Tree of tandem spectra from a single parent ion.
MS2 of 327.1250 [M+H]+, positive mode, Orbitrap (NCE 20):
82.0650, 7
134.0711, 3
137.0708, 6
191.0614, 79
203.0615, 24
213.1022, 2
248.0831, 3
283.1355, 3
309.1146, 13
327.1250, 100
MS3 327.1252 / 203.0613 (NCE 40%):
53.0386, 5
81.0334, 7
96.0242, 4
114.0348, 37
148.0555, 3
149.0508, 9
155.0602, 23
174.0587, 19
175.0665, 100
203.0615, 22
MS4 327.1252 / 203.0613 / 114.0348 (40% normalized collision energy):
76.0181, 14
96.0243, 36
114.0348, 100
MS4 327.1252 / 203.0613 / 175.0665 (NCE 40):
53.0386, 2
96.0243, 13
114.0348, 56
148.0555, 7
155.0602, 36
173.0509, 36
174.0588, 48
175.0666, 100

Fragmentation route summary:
C17H16FN4O2+, minus C6H8N2O gives C11H8FN2O+, minus CO gives C10H8FN2+
FORMULA	C17H15FN4O2
SMILES	c1(F)ccc2nc3c(c(=O)n2c1)CN(C(=O)Cn1cccc1)CC3
